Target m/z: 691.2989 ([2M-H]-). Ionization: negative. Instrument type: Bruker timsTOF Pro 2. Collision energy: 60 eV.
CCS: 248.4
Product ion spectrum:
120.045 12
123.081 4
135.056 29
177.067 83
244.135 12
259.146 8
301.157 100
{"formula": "C18H22N2O5", "precursor_ion": "C36H43N4O10-", "smiles": "CN1C(=O)COc2ccc(NC(=O)C3(C(=O)O)C(C)(C)C3(C)C)cc21"}
